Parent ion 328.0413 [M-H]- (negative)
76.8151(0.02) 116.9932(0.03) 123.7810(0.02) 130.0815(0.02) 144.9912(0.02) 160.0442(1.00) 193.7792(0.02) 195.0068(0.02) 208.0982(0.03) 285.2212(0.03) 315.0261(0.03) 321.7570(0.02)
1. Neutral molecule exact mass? 329.0489
2. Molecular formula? C14H16ClNO4S
3. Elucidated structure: Cc1c(Cl)cc(S(=O)(=O)N2CC3CC2(C)C3)cc1C(=O)O
4. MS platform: Bruker timsTOF Pro 2
5. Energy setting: 60 eV
6. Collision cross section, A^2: 183.9
